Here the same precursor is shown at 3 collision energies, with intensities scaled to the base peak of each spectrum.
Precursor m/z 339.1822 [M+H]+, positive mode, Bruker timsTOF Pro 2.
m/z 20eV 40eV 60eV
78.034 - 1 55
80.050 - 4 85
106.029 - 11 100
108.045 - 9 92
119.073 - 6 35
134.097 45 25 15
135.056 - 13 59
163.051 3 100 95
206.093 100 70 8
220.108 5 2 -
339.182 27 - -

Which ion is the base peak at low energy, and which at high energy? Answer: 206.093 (C10H12N3O2+) and 106.029 (C6H4NO+), respectively.
fragments	206.093 C10H12N3O2+; 163.051 C8H7N2O2+; 135.056 C7H7N2O+; 134.097 C9H12N+; 119.073 C8H9N+; 108.045 C6H6NO+; 106.029 C6H4NO+; 80.050 C5H6N+
formula	C19H22N4O2
smiles	CNC(=O)c1ccc(C(=O)N2CCN(C)CC2c2ccccc2)cn1
